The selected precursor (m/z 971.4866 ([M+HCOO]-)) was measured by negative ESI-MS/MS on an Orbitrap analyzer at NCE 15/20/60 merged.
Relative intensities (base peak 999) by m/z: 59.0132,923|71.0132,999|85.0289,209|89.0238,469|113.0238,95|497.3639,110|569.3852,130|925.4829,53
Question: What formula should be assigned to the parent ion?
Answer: C48H75O20-
Question: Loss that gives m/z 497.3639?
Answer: C16H26O16
Question: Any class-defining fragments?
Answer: 113.0238 = hexuronic-acid or hexose ring fragment; 59.0132 = acetate or sugar cross-ring ion
Question: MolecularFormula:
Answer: C47H74O18
Question: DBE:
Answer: 11
Question: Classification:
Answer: Organooxygen compounds
Question: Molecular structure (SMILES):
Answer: O1C(CO)C(O)C(O)C(O)C1OC(=O)C1OC(OC2CCC3(C)C(CCC4(C)C3CC=C3C5CC(C)(C)CCC5(C(=O)O)CCC34C)C2(C)C)C(O)C(O)C1OC1OC(CO)C(O)C1O
Question: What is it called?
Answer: Chikusetsusaponin-Ib
